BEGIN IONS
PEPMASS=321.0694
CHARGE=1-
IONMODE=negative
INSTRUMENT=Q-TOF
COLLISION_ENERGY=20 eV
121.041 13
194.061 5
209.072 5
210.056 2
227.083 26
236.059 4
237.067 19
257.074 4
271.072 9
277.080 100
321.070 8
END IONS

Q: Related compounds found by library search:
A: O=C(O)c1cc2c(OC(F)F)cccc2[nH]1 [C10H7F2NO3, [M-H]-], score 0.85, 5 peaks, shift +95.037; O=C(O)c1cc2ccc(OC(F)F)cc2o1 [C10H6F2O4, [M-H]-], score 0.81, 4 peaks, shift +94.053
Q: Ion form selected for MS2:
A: [M-H]-
Q: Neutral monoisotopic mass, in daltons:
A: 322.0765
Q: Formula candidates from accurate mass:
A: C15H12F2N2O4 (+0.5 ppm), C8H18ClF2N4O3P (-2.0 ppm), C12H19ClN2O4S (+3.9 ppm), C10H21ClFO6P (+5.7 ppm); 88 CHNOPSFCl formulas within 10 ppm
Q: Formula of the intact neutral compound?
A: C15H12F2N2O4
Q: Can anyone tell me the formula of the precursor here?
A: C15H11F2N2O4-
Q: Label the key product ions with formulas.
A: 277.080 C14H11F2N2O2-; 237.067 C14H9N2O2-; 227.083 C13H11N2O2-
Q: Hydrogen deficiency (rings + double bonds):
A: 10
Q: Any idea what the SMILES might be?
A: O=C(NCc1ccccc1OC(F)F)c1ccc(C(=O)O)nc1
